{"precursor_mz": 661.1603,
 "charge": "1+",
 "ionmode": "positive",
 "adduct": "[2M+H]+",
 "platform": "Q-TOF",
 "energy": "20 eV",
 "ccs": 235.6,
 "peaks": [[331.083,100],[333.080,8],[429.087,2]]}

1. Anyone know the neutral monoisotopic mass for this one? 330.0762
2. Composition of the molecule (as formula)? C13H13F3N4OS
3. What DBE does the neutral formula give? 8
